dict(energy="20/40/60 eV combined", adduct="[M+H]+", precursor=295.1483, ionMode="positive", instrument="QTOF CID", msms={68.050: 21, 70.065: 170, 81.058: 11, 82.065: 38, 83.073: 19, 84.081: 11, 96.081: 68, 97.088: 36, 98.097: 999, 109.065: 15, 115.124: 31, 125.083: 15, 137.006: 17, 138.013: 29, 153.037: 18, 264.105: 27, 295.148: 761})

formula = C15H22N2O2S
groups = amide; methoxy; tertiary amine; thioether; benzene ring; piperidine
smiles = COc1cccc(SCC(=O)NC2CCCN(C)C2)c1
